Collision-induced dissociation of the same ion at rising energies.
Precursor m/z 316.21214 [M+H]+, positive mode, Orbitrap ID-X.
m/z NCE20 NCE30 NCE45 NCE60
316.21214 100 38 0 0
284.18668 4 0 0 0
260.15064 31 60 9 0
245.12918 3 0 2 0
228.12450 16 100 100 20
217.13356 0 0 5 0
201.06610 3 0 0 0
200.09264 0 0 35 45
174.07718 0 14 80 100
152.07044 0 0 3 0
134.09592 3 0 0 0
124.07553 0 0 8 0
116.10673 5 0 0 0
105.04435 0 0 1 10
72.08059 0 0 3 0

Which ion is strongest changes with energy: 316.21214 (C17H26N5O+) at the low end, 174.07718 (C8H8N5+) at the high end.
Question: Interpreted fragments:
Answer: 260.15064 C13H18N5O+, 228.12450 C12H14N5+, 200.09264 C10H10N5+, 174.07718 C8H8N5+, 105.04435 C6H5N2+
Question: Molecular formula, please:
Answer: C17H25N5O
Question: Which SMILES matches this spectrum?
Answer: COC1CCN(c2nnc(-c3ccccn3)n2CC(C)C)CC1
